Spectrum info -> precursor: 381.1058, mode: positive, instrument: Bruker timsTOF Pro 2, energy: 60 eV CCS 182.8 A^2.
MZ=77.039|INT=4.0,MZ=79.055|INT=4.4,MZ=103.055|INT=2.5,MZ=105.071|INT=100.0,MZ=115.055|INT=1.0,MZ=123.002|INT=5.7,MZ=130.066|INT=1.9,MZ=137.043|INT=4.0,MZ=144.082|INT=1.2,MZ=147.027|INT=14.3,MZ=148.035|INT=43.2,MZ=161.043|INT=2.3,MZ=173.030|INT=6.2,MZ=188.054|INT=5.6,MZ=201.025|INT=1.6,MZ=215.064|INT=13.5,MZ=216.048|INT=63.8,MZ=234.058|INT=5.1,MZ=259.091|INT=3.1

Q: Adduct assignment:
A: [M+H]+
Q: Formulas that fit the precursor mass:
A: C17H26Cl2O3S (+1.5 ppm), C11H15F3N8O2S (-1.5 ppm), C16H20N4O3S2 (+2.2 ppm), C15H17ClN6O4 (-3.8 ppm), C24H13FN2O2 (+6.4 ppm); 166 CHNOPSFCl formulas within 10 ppm
Q: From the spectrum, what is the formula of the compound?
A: C16H20N4O3S2
Q: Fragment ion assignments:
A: 216.048 C12H10NOS+, 215.064 C12H11N2S+, 105.071 C8H9+
Q: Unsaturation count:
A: 9
Q: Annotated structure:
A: Cc1ccc(Cc2nc(C(=O)N3CCN(S(N)(=O)=O)CC3)cs2)cc1
